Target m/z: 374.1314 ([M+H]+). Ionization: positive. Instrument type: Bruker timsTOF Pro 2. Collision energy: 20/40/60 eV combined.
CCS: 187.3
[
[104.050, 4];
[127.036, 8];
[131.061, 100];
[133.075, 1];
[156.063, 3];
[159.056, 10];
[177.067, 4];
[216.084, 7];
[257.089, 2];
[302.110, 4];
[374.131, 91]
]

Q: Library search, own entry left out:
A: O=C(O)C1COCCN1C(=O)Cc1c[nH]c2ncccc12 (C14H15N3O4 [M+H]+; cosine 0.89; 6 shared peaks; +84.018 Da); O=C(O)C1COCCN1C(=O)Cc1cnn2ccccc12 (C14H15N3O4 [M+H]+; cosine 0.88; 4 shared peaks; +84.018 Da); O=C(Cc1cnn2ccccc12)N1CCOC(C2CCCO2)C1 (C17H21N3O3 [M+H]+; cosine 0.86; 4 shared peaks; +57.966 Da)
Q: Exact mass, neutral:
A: 373.1238
Q: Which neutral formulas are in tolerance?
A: C19H17F2N3O3 (+0.9 ppm), C12H25FN3O5PS (+1.3 ppm), C11H16FN9O5 (-4.6 ppm), C10H23N5O8S (-7.0 ppm); 102 CHNOPSFCl formulas within 10 ppm
Q: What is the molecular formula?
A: C19H17F2N3O3
Q: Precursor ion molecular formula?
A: C19H18F2N3O3+
Q: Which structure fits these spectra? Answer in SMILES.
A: O=C(O)CCN(Cc1cccc(F)c1F)C(=O)Cc1c[nH]c2ncccc12
Q: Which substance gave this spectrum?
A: 3-{N-[(2,3-difluorophenyl)methyl]-2-{1H-pyrrolo[2,3-b]pyridin-3-yl}acetamido}propanoic acid
